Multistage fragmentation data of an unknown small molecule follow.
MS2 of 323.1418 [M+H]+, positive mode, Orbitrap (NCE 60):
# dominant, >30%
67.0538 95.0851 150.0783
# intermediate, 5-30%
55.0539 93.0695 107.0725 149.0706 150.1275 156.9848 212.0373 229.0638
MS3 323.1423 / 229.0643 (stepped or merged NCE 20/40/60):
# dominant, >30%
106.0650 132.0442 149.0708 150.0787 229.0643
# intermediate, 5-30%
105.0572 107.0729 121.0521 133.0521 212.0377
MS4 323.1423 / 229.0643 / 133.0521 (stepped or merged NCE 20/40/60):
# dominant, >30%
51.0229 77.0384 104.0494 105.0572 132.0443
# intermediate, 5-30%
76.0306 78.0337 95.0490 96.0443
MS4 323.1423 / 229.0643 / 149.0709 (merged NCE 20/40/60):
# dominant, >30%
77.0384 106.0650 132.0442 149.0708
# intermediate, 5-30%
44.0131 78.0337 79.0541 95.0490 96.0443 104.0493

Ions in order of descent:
C16H23N2O3S+, minus C7H10 gives C9H13N2O3S+, minus CH6NO2S gives C8H7NO+
C16H23N2O3S+, minus C7H10 gives C9H13N2O3S+, minus CH4O2S gives C8H9N2O+
formula	C16H22N2O3S
smiles	CN(c1ccc(C(=O)NC2CC3CCC2C3)cc1)S(C)(=O)=O
